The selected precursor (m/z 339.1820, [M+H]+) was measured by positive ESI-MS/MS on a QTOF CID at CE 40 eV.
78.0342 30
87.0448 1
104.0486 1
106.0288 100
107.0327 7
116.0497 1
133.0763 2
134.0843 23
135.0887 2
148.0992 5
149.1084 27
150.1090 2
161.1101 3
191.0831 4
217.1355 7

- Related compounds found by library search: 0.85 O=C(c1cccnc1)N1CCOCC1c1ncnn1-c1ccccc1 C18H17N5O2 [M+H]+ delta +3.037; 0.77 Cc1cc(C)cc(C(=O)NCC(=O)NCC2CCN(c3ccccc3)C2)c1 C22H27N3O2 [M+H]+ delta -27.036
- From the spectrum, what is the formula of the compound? C19H22N4O2
- formula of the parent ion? C19H23N4O2+
- Functional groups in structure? amide; aniline nitrogen; benzene ring; pyridine
- Give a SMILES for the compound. CN1CCN(C(=O)CCCNC(=O)c2cccnc2)c2ccccc21
